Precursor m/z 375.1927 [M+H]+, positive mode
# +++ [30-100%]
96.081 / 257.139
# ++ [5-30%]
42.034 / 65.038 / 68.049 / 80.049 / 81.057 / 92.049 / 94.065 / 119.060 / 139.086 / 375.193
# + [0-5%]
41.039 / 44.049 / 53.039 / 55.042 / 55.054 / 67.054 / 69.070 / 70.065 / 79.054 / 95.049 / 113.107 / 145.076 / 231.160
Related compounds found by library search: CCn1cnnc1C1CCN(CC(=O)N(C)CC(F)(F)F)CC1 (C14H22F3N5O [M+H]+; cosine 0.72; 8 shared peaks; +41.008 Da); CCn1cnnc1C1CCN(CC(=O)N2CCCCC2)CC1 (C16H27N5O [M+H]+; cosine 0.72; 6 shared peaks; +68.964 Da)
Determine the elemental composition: C21H22N6O
Exercise: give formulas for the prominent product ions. 257.139 C14H17N4O+; 119.060 C7H7N2+; 96.081 C6H10N+; 94.065 C6H8N+; 81.057 C5H7N+; 80.049 C5H6N+; 65.038 C5H5+; 42.034 C2H4N+
Which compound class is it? Benzene and substituted derivatives / N-phenylureas
Putative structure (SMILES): CN1CCC(NC(=O)Nc2ccc(C#N)cc2)CC1c1nc2ccccc2[nH]1
Which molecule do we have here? Glasdegib
Which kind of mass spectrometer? Orbitrap ID-X, MSn scans merged into one pseudo-MS2
Energy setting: stepped or merged NCE 15/20/30/40/60
